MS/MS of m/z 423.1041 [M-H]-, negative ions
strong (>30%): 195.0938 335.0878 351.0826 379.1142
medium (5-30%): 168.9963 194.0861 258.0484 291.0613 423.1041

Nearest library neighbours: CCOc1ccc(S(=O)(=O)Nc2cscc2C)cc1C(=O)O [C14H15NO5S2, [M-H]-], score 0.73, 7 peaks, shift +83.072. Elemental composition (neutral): C19H21FN2O6S. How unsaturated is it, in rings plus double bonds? 10. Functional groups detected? carboxylic acid, aniline nitrogen, sulfonamide, benzene ring, morpholine, aryl fluoride. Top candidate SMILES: CCOc1ccc(S(=O)(=O)Nc2cc(F)cc(N3CCOCC3)c2)cc1C(=O)O. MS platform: Orbitrap ID-X. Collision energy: 20% (normalized).
